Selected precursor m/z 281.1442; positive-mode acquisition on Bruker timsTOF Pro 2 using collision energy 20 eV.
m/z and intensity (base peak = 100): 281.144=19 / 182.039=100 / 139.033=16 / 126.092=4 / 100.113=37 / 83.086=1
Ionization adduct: [M+H]+
Give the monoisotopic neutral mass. 280.1358
Neutral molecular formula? C13H20N4OS
2D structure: CCC1(C)CN(C(=O)NCc2nnc(C3CC3)s2)C1
